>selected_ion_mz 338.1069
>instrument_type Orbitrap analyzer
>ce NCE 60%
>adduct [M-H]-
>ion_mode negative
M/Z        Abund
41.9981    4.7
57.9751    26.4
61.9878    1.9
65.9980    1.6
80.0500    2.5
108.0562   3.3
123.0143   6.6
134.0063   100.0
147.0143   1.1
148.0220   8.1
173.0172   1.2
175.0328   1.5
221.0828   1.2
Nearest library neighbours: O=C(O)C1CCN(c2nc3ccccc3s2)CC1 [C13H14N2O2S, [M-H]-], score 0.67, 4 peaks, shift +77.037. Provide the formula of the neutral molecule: C17H17N5OS. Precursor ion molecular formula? C17H16N5OS-. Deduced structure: Cc1ncc(NC(=O)N(Cc2nc3ccccc3s2)C2CC2)cn1.
